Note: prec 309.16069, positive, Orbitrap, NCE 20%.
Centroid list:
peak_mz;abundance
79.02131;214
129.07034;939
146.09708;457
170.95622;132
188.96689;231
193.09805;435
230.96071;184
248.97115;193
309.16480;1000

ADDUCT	[M+H-H2O]+
NEUTRAL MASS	326.1630
PRECURSOR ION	C19H21N2O2+
FRAGMENTS	193.09805 C10H13N2O2+, 146.09708 C10H12N+, 129.07034 C10H9+
FORMULA	C19H22N2O3
RDBE	10
GROUPS	alcohol, urea, benzene ring
SMILES	CCOc1ccc(NC(=O)NCC2(O)Cc3ccccc3C2)cc1
